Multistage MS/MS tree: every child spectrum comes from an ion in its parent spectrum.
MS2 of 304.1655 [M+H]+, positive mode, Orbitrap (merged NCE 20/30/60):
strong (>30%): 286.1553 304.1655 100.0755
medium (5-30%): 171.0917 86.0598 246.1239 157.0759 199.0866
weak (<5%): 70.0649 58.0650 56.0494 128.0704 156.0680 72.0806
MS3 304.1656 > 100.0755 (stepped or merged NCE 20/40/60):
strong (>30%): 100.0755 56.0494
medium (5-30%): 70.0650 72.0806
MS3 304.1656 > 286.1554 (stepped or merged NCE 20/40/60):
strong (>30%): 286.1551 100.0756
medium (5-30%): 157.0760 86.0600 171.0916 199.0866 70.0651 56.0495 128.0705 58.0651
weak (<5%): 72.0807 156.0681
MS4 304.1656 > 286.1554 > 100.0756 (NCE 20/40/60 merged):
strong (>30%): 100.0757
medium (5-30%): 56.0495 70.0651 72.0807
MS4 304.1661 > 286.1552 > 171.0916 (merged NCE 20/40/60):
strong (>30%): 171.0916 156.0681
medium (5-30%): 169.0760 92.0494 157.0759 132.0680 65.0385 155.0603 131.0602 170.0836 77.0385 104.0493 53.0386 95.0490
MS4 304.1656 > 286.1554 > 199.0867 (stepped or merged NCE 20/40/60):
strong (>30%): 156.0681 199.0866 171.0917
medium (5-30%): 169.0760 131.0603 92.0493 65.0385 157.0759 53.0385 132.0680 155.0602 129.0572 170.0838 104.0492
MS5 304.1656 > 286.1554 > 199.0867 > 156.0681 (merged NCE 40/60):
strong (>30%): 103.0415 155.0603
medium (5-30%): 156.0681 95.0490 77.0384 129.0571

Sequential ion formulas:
C16H22N3O3+ -(C11H12N2O2)-> C5H10NO+
C16H22N3O3+ -(H2O)-> C16H20N3O2+ -(C11H10N2O)-> C5H10NO+
C16H22N3O3+ -(H2O)-> C16H20N3O2+ -(C5H9NO2)-> C11H11N2+
C16H22N3O3+ -(H2O)-> C16H20N3O2+ -(C4H9NO)-> C12H11N2O+ -(C2H3O)-> C10H8N2+
Formula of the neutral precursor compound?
C16H21N3O3
SMILES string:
CCC(O)c1nc2ccccc2n1CC(=O)N1CCOCC1
